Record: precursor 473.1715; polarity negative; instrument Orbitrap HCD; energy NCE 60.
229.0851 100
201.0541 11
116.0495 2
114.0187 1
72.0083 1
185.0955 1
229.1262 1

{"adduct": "[M-H]-", "candidate_formulas": "C27H26N2O6 (-0.7 ppm), C26H21F3N6 (+1.7 ppm), C21H40Cl2O3S2 (-1.7 ppm), C11H25F6N10O2P (-3.4 ppm), C16H27F4N6O4P (+4.3 ppm); 140 CHNOPSFCl formulas within 5 ppm", "formula": "C27H26N2O6", "class": "Organic acids and derivatives / Carboxylic acids and derivatives", "groups": "carboxylic acid, amide, benzene ring, indole", "smiles": "c1(CC(NC(=O)COc2ccc3c4c(c(=O)oc3c2C)CCCC4)C(=O)O)c[nH]c2ccccc12", "name": "EiM07-17243"}
